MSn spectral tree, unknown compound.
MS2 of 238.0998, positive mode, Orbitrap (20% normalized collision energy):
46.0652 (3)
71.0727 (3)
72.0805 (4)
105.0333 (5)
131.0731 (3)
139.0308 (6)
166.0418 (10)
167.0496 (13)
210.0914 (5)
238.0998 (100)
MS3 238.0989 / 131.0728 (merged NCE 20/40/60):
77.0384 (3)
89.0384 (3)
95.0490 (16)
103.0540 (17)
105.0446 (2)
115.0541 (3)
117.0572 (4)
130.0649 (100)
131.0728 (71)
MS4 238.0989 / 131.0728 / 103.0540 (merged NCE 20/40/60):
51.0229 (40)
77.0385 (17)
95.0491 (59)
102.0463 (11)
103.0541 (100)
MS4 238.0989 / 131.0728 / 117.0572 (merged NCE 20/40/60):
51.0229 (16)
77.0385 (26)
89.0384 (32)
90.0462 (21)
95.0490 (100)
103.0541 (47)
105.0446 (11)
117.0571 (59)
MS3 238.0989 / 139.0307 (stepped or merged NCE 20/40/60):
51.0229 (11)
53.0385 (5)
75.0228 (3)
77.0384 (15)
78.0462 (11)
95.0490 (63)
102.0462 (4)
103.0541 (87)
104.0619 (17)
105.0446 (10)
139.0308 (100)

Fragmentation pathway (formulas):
C13H17ClNO+, minus C4H8ClO gives C9H9N+, minus CH2N gives C8H7+
C13H17ClNO+, minus C4H8ClO gives C9H9N+, minus CH2 gives C8H7N+
C13H17ClNO+, minus C5H9NO gives C8H8Cl+
1. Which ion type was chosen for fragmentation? [M+H-H2O]+
2. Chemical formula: C13H18ClNO2
3. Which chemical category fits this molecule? Oxazinanes
4. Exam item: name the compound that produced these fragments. Radafaxine
5. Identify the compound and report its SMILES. CC1NC(C)(C)COC1(O)c1cccc(Cl)c1
